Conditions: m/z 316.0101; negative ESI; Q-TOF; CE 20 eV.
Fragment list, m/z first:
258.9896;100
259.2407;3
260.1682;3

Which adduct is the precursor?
[M-H]-
Identify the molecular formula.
C11H13BrFN3O2
Structure, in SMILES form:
CNC(=O)NC(=O)CNc1cc(Br)c(F)cc1C
